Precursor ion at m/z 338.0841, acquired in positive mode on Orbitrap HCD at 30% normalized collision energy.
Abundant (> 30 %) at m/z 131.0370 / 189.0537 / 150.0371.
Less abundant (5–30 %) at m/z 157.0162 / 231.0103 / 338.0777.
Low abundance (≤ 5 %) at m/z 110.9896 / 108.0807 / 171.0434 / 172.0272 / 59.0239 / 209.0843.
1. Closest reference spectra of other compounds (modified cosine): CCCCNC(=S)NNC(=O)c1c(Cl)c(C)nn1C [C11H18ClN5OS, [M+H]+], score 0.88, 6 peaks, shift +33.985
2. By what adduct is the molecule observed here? [M+H]+
3. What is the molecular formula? C14H16ClN5OS
4. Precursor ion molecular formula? C14H17ClN5OS+
5. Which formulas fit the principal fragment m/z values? 231.0103 C7H8ClN4OS+, 189.0537 C6H10ClN4O+, 172.0272 C6H7ClN3O+, 171.0434 C6H8ClN4+, 157.0162 C6H6ClN2O+, 150.0371 C8H8NS+, 131.0370 C5H8ClN2+, 108.0807 C7H10N+
6. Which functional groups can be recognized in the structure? amide; aniline nitrogen; benzene ring; pyrazole; aryl chloride
7. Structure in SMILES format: Cc1ccc(NC(=S)NNC(=O)c2c(Cl)c(C)nn2C)cc1
